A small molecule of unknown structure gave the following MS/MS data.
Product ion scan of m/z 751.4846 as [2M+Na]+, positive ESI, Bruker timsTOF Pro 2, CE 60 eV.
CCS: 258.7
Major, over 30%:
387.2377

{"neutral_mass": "364.2474", "precursor_ion": "C38H64N8NaO6+", "fragments": "387.2377 C19H32N4NaO3+", "formula": "C19H32N4O3", "groups": "amide; tertiary amine; piperidine; pyrazole", "smiles": "O1CCCC1COCC(=O)N(C)CC1CCCN(C)C1c1cnn(C)c1"}
